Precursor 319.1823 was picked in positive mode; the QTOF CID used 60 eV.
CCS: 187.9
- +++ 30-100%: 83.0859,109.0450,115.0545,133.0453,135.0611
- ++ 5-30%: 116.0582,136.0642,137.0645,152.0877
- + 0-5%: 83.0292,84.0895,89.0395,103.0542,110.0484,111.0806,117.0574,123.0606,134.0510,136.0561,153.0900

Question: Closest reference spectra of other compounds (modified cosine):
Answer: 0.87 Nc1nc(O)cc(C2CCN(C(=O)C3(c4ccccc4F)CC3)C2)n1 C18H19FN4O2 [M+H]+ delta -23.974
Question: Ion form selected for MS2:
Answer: [M+H]+
Question: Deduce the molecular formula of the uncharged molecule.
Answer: C18H23FN2O2
Question: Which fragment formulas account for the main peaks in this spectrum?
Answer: 135.0611 C9H8F+, 115.0545 C9H7+, 109.0450 C7H6F+
Question: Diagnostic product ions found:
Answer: 109.0450 = fluorobenzyl
Question: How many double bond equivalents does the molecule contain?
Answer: 8
Question: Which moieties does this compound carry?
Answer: amide; benzene ring; aryl fluoride
Question: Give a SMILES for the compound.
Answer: O=C(CC1CCCC1)NCC(=O)NC1CC1c1ccc(F)cc1
